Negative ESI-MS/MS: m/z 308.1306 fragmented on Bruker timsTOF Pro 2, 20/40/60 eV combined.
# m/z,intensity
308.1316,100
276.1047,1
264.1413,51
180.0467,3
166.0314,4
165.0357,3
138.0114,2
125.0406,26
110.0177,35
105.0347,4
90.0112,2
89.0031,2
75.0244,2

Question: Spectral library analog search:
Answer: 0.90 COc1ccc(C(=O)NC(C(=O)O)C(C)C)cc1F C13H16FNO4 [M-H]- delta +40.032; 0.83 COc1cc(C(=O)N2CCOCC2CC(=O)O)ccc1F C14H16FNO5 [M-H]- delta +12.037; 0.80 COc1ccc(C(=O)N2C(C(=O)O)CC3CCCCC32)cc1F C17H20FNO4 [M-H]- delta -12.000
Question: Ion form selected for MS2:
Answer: [M-H]-
Question: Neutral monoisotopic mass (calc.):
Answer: 309.1376
Question: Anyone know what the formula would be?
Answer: C16H20FNO4
Question: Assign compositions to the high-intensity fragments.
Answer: 264.1413 C15H19FNO2-; 166.0314 C8H5FNO2-; 125.0406 C7H6FO-; 110.0177 C6H3FO-; 105.0347 C7H5O-
Question: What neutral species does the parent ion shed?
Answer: CO2 (carbon dioxide) to 264.1413
Question: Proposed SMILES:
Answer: COc1ccc(C(=O)N2CCCCC2CCC(=O)O)cc1F
